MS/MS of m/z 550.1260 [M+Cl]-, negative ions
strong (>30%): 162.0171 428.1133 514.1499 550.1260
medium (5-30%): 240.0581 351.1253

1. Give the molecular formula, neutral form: C27H25ClF3N3O2
2. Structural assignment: CC(NC(=O)C(C)(C)Oc1ccc(C(F)(F)F)cn1)C(Cc1ccc(Cl)cc1)c1cccc(C#N)c1
3. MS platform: Orbitrap ID-X
4. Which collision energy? 20% (normalized)
